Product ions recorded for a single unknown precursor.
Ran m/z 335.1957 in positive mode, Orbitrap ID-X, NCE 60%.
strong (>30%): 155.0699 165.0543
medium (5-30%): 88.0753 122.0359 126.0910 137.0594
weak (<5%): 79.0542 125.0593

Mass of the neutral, [M+H]+ basis: 335.1957 - 1.0073 = 334.1884 Da
Entry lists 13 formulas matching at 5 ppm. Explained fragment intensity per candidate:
C16H28F2N2OS -1.8 ppm, 82%
C18H26N2O4 -2.5 ppm, 100%
C9H25F3N8S +2.8 ppm, 74%
Assigning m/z 137.0594 as C8H9O2+ works for C18H26N2O4; the same peak has no subformula in C16H28F2N2OS.
Top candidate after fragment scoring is C18H26N2O4 at -2.5 ppm with RDBE 7.
Diagnostic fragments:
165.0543 C9H9O3+, loss of C9H18N2O
137.0594 C8H9O2+, loss of C10H18N2O2
126.0910 C7H12NO+, loss of C11H15NO3
125.0593 C7H9O2+, loss of C11H18N2O2
122.0359 C7H6O2+, loss of C11H21N2O2
88.0753 C4H10NO+, loss of C14H17NO3
Rough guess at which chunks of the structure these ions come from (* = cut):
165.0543 *C(=O)c1cc(OC)cc(OC)c1
137.0594 *c1cc(OC)cc(OC)c1
88.0753 *N1CCOCC1
The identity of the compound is COc1cc(OC)cc(C(=O)NCC2(N3CCOCC3)CCC2)c1, formula C18H26N2O4.
